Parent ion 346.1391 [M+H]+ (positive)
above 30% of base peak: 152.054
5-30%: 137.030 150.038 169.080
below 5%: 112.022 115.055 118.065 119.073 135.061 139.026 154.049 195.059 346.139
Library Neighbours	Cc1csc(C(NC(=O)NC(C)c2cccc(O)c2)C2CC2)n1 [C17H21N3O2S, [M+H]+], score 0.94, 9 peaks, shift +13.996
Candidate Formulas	C13H23F3NO4P (+0.4 ppm), C18H20FN3OS (+2.1 ppm), C17H22ClF2NO2 (+3.2 ppm), C13H23N5O2S2 (+7.3 ppm); 66 CHNOPSFCl formulas within 10 ppm
Formula	C18H20FN3OS
Fragments	195.059 C9H11N2OS+, 137.030 C7H7NS+, 112.022 C5H6NS+
Smiles	Cc1csc(C(NC(=O)NC2(c3ccccc3F)CC2)C2CC2)n1
Name	1-[cyclopropyl(4-methyl-1,3-thiazol-2-yl)methyl]-3-[1-(2-fluorophenyl)cyclopropyl]urea
Instrument	Bruker timsTOF Pro 2
Collision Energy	20/40/60 eV combined
Ccs	177.0
